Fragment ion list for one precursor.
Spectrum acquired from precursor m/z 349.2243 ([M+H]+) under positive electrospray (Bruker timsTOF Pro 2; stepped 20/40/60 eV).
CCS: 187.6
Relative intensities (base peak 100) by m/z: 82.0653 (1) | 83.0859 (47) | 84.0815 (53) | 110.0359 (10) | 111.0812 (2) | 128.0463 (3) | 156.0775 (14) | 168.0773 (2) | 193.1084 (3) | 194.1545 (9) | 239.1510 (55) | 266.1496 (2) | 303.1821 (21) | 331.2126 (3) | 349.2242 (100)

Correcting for [M+H]+, the parent compound comes out at 349.2243 - 1.0073 = 348.2170 Da.
Candidate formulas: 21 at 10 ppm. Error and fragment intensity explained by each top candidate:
C16H33N2O4P -2.2 ppm, 100%
C18H28N4O3 +2.5 ppm, 100%
C12H29N8O2P +5.5 ppm, 99%
Coverage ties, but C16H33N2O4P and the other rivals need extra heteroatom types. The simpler C18H28N4O3 is right (+2.5 ppm; RDBE 7).
Breaking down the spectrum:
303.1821 C16H23N4O2+, loss of ethanol (C2H6O)
239.1510 C11H19N4O2+, loss of C7H10O
194.1545 C12H20NO+, loss of C6H9N3O2
193.1084 C9H13N4O+, loss of C9H16O2
156.0775 C6H10N3O2+, loss of C12H19NO
128.0463 C4H6N3O2+, loss of C14H23NO
110.0359 C4H4N3O+, loss of C14H25NO2
84.0815 C5H10N+, loss of C13H19N3O3; tetrahydropyridinium (piperidine type)
83.0859 C6H11+, loss of C12H18N4O3
Fragmentation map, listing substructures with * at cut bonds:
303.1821 *C(=O)c1c[nH]n(C2CCN(C(=O)C3CCCCC3)CC2)c1=N
239.1510 *N1CCC(n2[nH]cc(C(=O)OCC)c2=N)CC1
194.1545 *C1CCN(C(=O)C2CCCCC2)CC1
156.0775 *n1[nH]cc(C(=O)OCC)c1=N
The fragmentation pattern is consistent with CCOC(=O)c1c[nH]n(C2CCN(C(=O)C3CCCCC3)CC2)c1=N, formula C18H28N4O3.
Closely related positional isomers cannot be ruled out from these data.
